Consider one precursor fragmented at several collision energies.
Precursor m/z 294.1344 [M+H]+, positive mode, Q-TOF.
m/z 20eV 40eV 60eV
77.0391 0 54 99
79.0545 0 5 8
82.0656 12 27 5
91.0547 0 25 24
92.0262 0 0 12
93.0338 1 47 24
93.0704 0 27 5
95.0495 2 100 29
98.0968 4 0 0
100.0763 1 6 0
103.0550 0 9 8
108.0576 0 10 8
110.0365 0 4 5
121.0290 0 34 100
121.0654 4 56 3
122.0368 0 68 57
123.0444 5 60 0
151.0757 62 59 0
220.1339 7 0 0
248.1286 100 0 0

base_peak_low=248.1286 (C14H18NO3+); base_peak_high=121.0290 (C7H5O2+)
Question: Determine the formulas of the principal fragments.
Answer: 248.1286 C14H18NO3+; 151.0757 C9H11O2+; 123.0444 C7H7O2+; 122.0368 C7H6O2+; 121.0654 C8H9O+; 121.0290 C7H5O2+; 95.0495 C6H7O+; 93.0704 C7H9+
Question: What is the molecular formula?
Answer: C15H19NO5
Question: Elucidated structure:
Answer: CCOc1ccccc1OCC(=O)NC1(C(=O)O)CCC1
